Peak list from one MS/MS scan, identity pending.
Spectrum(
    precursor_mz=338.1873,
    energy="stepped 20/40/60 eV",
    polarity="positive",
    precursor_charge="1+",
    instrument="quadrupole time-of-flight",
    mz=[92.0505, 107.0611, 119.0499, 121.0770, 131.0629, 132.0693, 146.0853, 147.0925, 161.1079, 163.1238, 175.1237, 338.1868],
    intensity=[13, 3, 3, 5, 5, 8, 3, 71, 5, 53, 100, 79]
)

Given [M+H]+, one obtains M = 338.1873 - 1.0073 = 337.1800 Da.
Elemental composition C20H23N3O2 (+3.0 ppm, RDBE 11), picked from 29 formulas within 10 ppm.
So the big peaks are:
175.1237 C11H15N2+, loss of C9H9NO2
163.1238 C10H15N2+, loss of C10H9NO2
161.1079 C10H13N2+, loss of C10H11NO2
147.0925 C9H11N2+, loss of C11H13NO2
132.0693 C8H8N2+, loss of C12H16NO2
131.0629 C8H7N2+, loss of C12H17NO2
92.0505 C6H6N+, loss of C14H18N2O2
Possible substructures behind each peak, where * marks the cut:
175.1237 *Cc1cccnc1N1CCCCC1
163.1238 *c1cccnc1N1CCCCC1
161.1079 *c1cccnc1N1CCCCC1
92.0505 *Cc1cccnc1*
Answer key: N-{[2-(piperidin-1-yl)pyridin-3-yl]methyl}-2,3-dihydro-1-benzofuran-2-carboxamide (C20H23N3O2); SMILES c1ccc2c(c1)CC(C(=O)NCc1cccnc1N1CCCCC1)O2
